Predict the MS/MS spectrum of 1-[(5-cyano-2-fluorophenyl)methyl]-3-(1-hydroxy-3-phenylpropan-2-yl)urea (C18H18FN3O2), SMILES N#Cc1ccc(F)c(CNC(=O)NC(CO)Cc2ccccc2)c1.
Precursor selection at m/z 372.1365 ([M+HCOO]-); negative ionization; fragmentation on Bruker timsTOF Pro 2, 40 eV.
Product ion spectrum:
83.025:37[C3H3N2O-] 83.028:10 141.046:29[C9H5N2-] 145.040:64[C8H5N2O-] 147.057:21 172.051:100[C9H6N3O-] 175.086:91[C10H11N2O-] 175.091:44
CCS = 190.2
